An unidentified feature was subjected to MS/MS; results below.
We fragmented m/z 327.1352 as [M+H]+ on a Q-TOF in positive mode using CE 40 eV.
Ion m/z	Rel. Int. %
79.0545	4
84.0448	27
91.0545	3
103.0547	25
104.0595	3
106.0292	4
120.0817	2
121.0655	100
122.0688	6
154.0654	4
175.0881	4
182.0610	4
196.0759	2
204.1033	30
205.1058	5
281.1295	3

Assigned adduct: [M+H]+. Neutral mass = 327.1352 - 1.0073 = 326.1279 Da.
Filtering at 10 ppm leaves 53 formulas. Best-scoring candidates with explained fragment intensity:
C18H18N2O4 +3.9 ppm, 98%
C15H22N2O4S -6.5 ppm, 94%
C12H19N6O3P +7.0 ppm, 98%
C13H16F2N6O2 -7.2 ppm, 94%
Tied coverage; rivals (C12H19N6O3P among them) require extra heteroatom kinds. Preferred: C18H18N2O4, +3.9 ppm, RDBE 11.
Reading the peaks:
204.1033 C12H14NO2+, loss of C6H5NO2
154.0654 C11H8N+, loss of C7H11NO4
121.0655 C8H9O+, loss of C10H10N2O3
103.0547 C8H7+, loss of C10H12N2O4
84.0448 C4H6NO+, loss of C14H13NO3
The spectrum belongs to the C18H18N2O4 compound c1nc(C(=O)O)ccc1C(=O)N1CC(C)OC(c2ccccc2)C1.
